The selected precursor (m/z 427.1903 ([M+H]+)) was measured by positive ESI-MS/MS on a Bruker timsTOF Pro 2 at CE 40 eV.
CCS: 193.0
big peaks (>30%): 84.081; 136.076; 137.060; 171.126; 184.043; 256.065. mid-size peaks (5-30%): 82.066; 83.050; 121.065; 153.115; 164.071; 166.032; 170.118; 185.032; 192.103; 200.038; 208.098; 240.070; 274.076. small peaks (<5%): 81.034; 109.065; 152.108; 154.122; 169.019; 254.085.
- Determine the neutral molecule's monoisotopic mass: 426.1825
- Precursor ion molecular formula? C20H31N2O6S+
- Key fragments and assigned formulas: 256.065 C11H14NO4S+; 192.103 C11H14NO2+; 184.043 C8H10NO2S+; 171.126 C9H17NO2+; 137.060 C8H9O2+; 136.076 C8H10NO+; 84.081 C5H10N+; 83.050 C5H7O+
- How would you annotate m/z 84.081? C5H10N+
- Precursor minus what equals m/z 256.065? C9H17NO2
- What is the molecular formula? C20H30N2O6S
- Anyone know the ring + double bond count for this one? 7
- What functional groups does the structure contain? amide; methoxy; sulfonamide; benzene ring; morpholine
- Compound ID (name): N-{[5-({7,7-dimethyl-2,6-dioxa-9-azaspiro[4.5]decan-9-yl}sulfonyl)-2-methoxyphenyl]methyl}propanamide
- In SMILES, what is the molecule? CCC(=O)NCc1cc(S(=O)(=O)N2CC(C)(C)OC3(CCOC3)C2)ccc1OC
